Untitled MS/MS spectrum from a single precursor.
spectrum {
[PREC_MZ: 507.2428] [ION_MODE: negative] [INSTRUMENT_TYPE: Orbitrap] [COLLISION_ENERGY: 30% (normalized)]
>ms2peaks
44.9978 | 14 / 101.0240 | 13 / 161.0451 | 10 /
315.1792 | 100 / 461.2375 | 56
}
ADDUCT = [M+HCOO]-
FORMULA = C22H38O10
SMILES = CC1OC(OCC2OC(OCC3CCC4CC3C4(C)C)C(O)C(O)C2O)C(O)C(O)C1O
